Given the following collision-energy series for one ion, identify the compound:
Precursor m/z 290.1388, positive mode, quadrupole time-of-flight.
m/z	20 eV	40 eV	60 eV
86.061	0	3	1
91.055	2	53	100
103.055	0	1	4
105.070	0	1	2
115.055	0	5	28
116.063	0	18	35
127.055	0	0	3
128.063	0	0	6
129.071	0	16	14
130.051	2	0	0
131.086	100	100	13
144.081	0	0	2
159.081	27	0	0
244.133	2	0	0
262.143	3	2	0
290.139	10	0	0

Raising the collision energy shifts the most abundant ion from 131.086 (C10H11+) to 91.055 (C7H7+).
1. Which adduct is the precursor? [M+H]+
2. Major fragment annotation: 159.081 C11H11O+; 131.086 C10H11+; 129.071 C10H9+; 116.063 C9H8+; 115.055 C9H7+; 91.055 C7H7+
3. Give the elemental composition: C16H19NO4
4. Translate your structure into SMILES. C1COC(C(=O)O)CN1C(=O)C1(c2ccccc2C)CC1
5. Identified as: 4-[1-(2-methylphenyl)cyclopropanecarbonyl]morpholine-2-carboxylic acid
